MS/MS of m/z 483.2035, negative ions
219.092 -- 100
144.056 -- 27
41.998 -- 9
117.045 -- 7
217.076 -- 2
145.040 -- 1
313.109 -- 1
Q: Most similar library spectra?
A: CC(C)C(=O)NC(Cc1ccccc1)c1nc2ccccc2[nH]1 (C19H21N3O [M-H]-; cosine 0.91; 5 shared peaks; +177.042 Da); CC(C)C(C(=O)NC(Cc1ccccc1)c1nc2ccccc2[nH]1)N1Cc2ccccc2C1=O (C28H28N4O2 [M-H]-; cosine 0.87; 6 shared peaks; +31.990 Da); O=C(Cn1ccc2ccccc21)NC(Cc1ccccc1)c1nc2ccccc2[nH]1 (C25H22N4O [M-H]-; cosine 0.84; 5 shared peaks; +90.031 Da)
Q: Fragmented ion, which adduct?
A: [M+HCOO]-
Q: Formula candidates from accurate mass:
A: C27H26N4O2 (-0.6 ppm), C14H30F4N6O3S (+3.8 ppm), C18H32ClF5N2O2 (-4.4 ppm); 73 CHNOPSFCl formulas within 5 ppm
Q: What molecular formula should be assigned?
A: C27H26N4O2
Q: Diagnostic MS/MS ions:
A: 41.998 = cyanate
Q: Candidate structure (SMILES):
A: COCCn1cc(C(=O)NC(Cc2ccccc2)c2nc3ccccc3[nH]2)c2ccccc21
Q: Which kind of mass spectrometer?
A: Orbitrap ID-X
Q: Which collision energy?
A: NCE 60%
